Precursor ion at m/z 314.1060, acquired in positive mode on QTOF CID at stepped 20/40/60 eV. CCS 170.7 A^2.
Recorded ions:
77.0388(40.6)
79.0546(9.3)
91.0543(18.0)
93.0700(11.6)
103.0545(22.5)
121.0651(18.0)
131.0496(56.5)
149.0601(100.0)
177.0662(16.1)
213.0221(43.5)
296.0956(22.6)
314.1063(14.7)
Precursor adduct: [M+H]+
Precursor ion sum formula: C14H20NO5S+
Give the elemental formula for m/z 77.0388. C6H5+
What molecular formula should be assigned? C14H19NO5S
What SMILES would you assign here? CCC1(O)CN(S(=O)(=O)c2cc(C(=O)O)c(C)cc2C)C1
